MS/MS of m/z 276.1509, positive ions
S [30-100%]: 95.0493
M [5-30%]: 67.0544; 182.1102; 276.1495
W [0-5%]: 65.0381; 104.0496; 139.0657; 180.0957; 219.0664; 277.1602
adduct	[M+H-CH3OH]+
neutral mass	307.1696
formula	C16H22FN3O2
fragments	182.1102 C9H13FN3+; 95.0493 C6H7O+; 67.0544 C5H7+
smiles	COC1(C(=O)N2CCN(c3ccc(F)cn3)CC2)CCCC1
name	1-(5-fluoropyridin-2-yl)-4-(1-methoxycyclopentanecarbonyl)piperazine
instrument	Bruker timsTOF Pro 2
collision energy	20/40/60 eV combined
ccs	159.1
